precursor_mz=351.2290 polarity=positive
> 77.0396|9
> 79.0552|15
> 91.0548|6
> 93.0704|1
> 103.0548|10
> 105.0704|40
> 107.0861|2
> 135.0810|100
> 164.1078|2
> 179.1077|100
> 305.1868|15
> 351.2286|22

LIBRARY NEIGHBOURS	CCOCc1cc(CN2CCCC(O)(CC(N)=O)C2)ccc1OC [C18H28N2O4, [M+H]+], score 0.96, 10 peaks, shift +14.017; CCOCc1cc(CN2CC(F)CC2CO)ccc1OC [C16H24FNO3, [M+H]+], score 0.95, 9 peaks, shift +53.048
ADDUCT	[M+H]+
FORMULA	C19H30N2O4
PRECURSOR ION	C19H31N2O4+
NEUTRAL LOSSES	C2H6O (ethanol) to 305.1868
DIAGNOSTIC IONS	91.0548 = benzyl/tropylium; 77.0396 = phenyl
SMILES	C(c1ccc(OC)c(COCC)c1)N1CCCC(O)(CC(=O)NC)C1
INSTRUMENT	Bruker timsTOF Pro 2
COLLISION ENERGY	stepped 20/40/60 eV
CCS	188.8
